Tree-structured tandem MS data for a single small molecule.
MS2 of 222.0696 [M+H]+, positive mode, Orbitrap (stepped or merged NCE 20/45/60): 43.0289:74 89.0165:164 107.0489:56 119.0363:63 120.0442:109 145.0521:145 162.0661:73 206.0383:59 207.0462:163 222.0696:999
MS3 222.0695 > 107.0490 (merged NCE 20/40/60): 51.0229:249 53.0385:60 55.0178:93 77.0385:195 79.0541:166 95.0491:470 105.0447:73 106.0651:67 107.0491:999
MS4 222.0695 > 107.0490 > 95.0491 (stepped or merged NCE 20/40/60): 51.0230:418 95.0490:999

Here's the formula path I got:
C10H12N3OS+ -(C3H5N3S)-> C7H7O+ -(C)-> C6H7O+
{"formula": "C10H11N3OS", "smiles": "COc1ccccc1-c1nc(SC)n[nH]1"}
